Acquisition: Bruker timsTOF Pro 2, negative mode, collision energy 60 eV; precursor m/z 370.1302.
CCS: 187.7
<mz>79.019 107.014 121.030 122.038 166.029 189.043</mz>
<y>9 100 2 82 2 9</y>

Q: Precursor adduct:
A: [M-H]-
Q: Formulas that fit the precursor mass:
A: C20H21NO6 (+1.6 ppm), C13H19ClFN9O (-2.8 ppm), C15H30ClNO3S2 (+5.2 ppm), C13H22ClN9S (-8.8 ppm); 81 CHNOPSFCl formulas within 10 ppm
Q: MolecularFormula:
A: C20H21NO6
Q: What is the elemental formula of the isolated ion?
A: C20H20NO6-
Q: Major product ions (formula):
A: 122.038 C7H6O2-; 79.019 C5H3O-
Q: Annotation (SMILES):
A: c1cccc(COc2ccc(C(=O)N3CCOCC3C(=O)O)cc2OC)c1
